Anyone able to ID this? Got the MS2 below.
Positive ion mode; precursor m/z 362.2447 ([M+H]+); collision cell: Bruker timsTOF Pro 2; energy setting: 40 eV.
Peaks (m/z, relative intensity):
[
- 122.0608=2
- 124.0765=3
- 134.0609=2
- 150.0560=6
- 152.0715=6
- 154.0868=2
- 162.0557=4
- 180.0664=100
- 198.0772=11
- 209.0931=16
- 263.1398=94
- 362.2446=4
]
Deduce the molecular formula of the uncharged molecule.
C20H31N3O3
Compound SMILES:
C1CC(N2C(C)CCC2C)CN(C(=O)c2coc(C3CCOCC3)n2)C1
